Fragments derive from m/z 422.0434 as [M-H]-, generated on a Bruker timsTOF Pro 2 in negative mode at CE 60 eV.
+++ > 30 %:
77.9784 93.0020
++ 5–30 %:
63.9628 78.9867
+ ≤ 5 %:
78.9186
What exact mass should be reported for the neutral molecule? 423.0504. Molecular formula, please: C19H22BrNO3S. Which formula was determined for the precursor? C19H21BrNO3S-. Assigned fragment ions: 93.0020 C2H5O2S-; 78.9867 CH3O2S-; 77.9784 CH2O2S-; 63.9628 O2S-. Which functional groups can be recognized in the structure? amide, sulfone, benzene ring, aryl bromide. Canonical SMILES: CC(NC(=O)CS(=O)(=O)CCCc1ccccc1)c1cccc(Br)c1. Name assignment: N-[1-(3-bromophenyl)ethyl]-2-(3-phenylpropanesulfonyl)acetamide.
